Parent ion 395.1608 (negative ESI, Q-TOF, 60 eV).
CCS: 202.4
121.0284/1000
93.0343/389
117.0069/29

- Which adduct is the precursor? [M-H]-
- Empirical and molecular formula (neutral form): C22H24N2O5
- Composition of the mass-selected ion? C22H23N2O5-
- Fragmentation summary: 121.0284 C7H5O2-; 93.0343 C6H5O-
- How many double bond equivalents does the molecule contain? 12
- Detected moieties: amide; lactam; phenol; benzene ring
- Enter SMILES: CCOc1ccccc1N1CC(C(=O)N2CCOc3cc(O)ccc3C2)CC1=O
